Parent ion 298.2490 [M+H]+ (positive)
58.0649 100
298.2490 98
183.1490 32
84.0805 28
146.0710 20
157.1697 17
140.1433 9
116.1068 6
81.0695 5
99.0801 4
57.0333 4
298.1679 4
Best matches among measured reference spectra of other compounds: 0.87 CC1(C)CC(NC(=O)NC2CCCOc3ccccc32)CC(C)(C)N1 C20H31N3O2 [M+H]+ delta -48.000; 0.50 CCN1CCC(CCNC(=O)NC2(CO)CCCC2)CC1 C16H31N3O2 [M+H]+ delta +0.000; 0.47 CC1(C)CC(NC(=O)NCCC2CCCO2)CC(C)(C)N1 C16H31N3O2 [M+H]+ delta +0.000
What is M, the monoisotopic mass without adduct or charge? 297.2416
What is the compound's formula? C16H31N3O2
Can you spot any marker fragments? 84.0805 = tetrahydropyridinium (piperidine type)
Best-matching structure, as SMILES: CC1(C)CC(NC(=O)NC2(C)CCCOC2)CC(C)(C)N1
Which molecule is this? 1-(3-methyloxan-3-yl)-3-(2,2,6,6-tetramethylpiperidin-4-yl)urea
Instrument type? Orbitrap ID-X
CE: NCE 20/30/60 merged
